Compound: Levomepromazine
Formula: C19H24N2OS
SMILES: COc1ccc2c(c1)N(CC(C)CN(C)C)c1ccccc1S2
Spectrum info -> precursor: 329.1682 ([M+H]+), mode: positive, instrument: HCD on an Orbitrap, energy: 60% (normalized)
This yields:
msms <- data.frame(mz = c(42.0337, 58.0648, 100.1117, 199.0448, 210.0913, 227.0400),
  intensity = c(2, 100, 23, 3, 7, 3))
